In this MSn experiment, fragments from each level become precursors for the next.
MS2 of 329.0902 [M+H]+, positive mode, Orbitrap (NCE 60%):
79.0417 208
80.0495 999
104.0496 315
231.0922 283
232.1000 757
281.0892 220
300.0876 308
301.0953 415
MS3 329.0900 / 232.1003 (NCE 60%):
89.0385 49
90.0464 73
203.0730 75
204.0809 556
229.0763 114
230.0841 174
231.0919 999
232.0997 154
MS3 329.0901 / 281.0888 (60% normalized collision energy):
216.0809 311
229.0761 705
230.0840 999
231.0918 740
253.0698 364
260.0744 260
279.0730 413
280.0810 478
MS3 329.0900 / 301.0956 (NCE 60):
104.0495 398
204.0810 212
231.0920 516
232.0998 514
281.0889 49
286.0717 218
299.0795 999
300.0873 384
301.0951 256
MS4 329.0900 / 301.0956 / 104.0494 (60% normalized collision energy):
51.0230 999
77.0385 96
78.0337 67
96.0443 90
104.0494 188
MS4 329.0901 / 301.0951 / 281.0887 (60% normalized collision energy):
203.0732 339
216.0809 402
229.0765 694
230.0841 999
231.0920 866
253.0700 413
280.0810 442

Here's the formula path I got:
C18H12F3N2O+, minus C2F3O gives C16H12N2+
C18H12F3N2O+, minus CHFO gives C17H11F2N2+
C18H12F3N2O+, minus CO gives C17H12F3N2+, minus C10H6F3N gives C7H6N+
C18H12F3N2O+, minus CO gives C17H12F3N2+, minus FH gives C17H11F2N2+
Question: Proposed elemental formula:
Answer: C18H11F3N2O
Question: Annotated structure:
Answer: c1cc(C=CC(=O)c2ccncc2)nc2cc(C(F)(F)F)ccc12
